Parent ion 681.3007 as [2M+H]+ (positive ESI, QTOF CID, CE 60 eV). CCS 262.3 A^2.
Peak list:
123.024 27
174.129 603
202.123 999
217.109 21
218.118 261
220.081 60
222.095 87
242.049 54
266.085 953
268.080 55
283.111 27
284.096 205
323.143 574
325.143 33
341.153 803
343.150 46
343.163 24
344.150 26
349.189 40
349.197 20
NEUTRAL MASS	340.1457
FORMULA	C16H24N2O4S
SMILES	CC(O)CNS(=O)(=O)c1ccc(C(=O)N2CCCCCC2)cc1
